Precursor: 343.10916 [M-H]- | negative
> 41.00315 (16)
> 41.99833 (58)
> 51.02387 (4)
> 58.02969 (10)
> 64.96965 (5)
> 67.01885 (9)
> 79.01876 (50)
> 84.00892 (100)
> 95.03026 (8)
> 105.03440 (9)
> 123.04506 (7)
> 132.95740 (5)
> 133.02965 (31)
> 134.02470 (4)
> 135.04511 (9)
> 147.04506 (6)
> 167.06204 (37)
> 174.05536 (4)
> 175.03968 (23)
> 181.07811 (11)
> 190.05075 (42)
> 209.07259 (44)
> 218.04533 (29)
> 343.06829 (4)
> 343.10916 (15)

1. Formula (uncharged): C18H17FN2O4
2. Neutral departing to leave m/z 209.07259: C5H7FO3
3. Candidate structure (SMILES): O=C(NCc1ccc(F)cc1)NCC(O)c1ccc(-c2ccco2)o1
4. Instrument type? Orbitrap ID-X, MSn scans merged into one pseudo-MS2
5. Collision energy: NCE 15/20/40/60 merged
